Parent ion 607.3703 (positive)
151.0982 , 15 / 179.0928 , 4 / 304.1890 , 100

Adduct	[2M+H]+
Formula	C14H21N7O
Smiles	Cc1cnn(CCNC(=O)C2Cn3c(C)nnc3CN2C)c1
Instrument	Bruker timsTOF Pro 2
Collision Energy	stepped 20/40/60 eV
Ccs	236.8
